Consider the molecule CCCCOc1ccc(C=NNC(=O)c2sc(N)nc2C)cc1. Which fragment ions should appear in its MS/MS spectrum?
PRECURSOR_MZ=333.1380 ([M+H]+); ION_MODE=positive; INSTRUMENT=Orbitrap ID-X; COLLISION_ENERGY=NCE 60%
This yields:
Tall: 115.0320
Medium: 73.0103	87.0133	88.0212
Short: 44.9792	54.0336	70.9947	113.0164	114.0243	141.0114
